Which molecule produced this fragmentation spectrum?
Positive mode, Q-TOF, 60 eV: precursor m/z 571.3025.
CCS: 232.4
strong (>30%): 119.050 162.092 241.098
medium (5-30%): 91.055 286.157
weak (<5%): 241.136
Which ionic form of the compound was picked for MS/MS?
[2M+H]+
What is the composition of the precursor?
C32H39N6O4+
For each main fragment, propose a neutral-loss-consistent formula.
241.098 C14H13N2O2+, 162.092 C10H12NO+, 119.050 C8H7O+
m/z 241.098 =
C14H13N2O2+
Which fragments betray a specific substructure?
91.055 = benzyl/tropylium
Formula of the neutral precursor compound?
C16H19N3O2
Best-matching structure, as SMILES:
Cc1ncn(Cc2cccc(C(=O)N(C)C)c2)c(=O)c1C
